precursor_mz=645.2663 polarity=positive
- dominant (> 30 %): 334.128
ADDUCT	[2M+Na]+
FORMULA	C16H17N5O2
RDBE	11
INSTRUMENT	Bruker timsTOF Pro 2
COLLISION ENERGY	20 eV
CCS	253.8
